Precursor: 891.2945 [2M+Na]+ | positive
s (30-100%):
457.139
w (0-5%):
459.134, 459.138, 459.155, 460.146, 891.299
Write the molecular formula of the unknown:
C21H26N2O6S
Instrument:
Bruker timsTOF Pro 2
CE:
20 eV
Collision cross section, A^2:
283.6
